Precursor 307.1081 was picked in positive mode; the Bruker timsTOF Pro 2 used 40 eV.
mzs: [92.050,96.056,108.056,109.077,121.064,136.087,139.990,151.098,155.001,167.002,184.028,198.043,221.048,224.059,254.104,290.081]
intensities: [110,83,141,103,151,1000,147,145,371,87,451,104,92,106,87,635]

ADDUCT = [M+H]+
NEUTRAL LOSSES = H3N (ammonia) to 290.081
FORMULA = C13H15ClN6O
SMILES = C1CCC(c2nnc[nH]2)CN1c1ncc(C(N)=O)cc1Cl
